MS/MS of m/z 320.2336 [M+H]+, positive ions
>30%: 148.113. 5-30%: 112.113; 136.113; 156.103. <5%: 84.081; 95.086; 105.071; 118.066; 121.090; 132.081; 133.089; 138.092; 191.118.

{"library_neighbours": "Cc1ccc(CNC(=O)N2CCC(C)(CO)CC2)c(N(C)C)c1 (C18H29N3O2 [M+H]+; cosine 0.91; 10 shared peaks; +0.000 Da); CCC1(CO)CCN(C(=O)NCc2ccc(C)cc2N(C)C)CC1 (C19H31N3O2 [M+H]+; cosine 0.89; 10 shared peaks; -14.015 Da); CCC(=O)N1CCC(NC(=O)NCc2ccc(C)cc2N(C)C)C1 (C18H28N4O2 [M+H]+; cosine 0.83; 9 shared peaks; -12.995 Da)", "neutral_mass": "319.2260", "formula": "C18H29N3O2", "precursor_ion": "C18H30N3O2+", "fragments": "156.103 C8H14NO2+; 148.113 C10H14N+; 112.113 C7H14N+", "smiles": "Cc1ccc(CNC(=O)N2CCCC2C(C)(C)O)c(N(C)C)c1", "instrument": "Bruker timsTOF Pro 2", "collision_energy": "40 eV", "ccs": "180.6"}
